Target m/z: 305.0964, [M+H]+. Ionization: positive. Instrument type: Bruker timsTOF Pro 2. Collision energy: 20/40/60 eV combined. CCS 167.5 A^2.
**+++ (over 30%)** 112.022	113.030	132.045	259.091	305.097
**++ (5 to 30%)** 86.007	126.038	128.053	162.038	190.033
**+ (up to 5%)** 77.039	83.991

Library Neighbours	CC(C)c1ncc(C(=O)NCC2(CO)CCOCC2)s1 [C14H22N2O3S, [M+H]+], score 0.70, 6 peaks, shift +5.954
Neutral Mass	304.0882
Candidate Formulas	C15H16N2O3S (+3.2 ppm), C11H20F3O2PS (+5.8 ppm), C10H16F4N2O2S (+7.4 ppm), C9H16ClF3N4O2 (-7.4 ppm); 60 CHNOPSFCl formulas within 10 ppm
Formula	C15H16N2O3S
Fragments	259.091 C14H15N2OS+; 132.045 C8H6NO+; 128.053 C6H10NS+; 126.038 C6H8NS+; 113.030 C5H7NS+; 112.022 C5H6NS+; 86.007 C3H4NS+; 83.991 C3H2NS+
Groups	carboxylic acid, amide, benzene ring, thiazole
Smiles	CC(C)c1ncc(C(=O)Nc2cccc(CC(=O)O)c2)s1
